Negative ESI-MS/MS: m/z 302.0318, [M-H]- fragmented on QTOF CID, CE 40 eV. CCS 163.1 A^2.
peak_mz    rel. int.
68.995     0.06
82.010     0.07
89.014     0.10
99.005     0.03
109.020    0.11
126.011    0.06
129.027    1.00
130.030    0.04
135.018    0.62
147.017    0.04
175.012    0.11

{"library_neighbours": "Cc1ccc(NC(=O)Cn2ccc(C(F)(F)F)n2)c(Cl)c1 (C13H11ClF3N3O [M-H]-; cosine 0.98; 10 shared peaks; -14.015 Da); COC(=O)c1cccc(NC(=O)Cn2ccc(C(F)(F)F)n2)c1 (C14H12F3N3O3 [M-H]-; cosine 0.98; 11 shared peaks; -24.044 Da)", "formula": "C12H9ClF3N3O", "fragments": "175.012 C6H2F3N2O-; 135.018 C4H2F3N2-; 129.027 C5H3F2N2-; 109.020 C5H2FN2-; 89.014 C5HN2-", "smiles": "O=C(Cn1ccc(C(F)(F)F)n1)Nc1cccc(Cl)c1", "name": "N-(3-chlorophenyl)-2-[3-(trifluoromethyl)-1H-pyrazol-1-yl]acetamide"}
